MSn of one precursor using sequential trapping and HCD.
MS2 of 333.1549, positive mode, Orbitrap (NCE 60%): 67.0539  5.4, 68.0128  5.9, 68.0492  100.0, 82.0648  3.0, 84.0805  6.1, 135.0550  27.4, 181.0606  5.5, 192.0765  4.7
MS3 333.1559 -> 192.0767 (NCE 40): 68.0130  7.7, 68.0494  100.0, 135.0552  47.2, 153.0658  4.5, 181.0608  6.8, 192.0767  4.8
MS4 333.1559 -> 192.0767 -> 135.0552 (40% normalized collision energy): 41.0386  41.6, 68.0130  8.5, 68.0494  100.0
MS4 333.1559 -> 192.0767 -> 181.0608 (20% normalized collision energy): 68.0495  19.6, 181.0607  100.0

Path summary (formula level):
C16H21N4O4+ -(C7H11NO2)-> C9H10N3O2+ -(C2H3NO)-> C7H7N2O+
Q: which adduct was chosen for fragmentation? [M+H]+
What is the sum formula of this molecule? C16H20N4O4
Structure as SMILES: n1c(C(=O)N2CCC(N3CCOC3=O)CC2)cc(=O)[nH]c1C1CC1
